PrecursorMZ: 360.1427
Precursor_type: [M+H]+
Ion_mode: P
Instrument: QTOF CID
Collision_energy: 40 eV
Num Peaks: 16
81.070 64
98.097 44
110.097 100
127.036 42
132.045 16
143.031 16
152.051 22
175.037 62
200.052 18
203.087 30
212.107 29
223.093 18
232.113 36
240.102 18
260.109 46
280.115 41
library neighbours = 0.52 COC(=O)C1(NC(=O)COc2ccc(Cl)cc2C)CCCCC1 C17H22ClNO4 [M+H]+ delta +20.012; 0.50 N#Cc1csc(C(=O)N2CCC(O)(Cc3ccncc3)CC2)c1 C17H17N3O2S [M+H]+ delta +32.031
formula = C17H20F3NO4
fragments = 175.037 C8H6F3O+; 110.097 C7H12N+; 81.070 C6H9+
smiles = COC(=O)C1(NC(=O)COc2ccccc2C(F)(F)F)CCCCC1
